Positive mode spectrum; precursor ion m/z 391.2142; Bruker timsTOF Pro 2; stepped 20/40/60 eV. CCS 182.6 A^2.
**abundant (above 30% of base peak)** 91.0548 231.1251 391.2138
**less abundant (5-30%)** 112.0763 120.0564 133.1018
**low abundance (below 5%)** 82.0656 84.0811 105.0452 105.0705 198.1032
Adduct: [M+H]+
Top-ranked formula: C23H26N4O2
Structure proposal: CC(C)C(C(=O)N1CCC(c2nc(-c3ccccn3)no2)CC1)c1ccccc1
